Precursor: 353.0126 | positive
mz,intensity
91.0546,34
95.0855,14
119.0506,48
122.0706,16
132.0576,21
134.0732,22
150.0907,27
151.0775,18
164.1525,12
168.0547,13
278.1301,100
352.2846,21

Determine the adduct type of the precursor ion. [M+H]+. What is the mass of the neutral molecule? 352.0051. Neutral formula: C12H14Cl2N2O4S. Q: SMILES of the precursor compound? c1(Cl)cc(S(=O)(=O)N2CCOC(C)C2C(N)=O)ccc1Cl. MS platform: Bruker timsTOF Pro 2. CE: 20/40/60 eV combined. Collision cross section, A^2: 193.3.
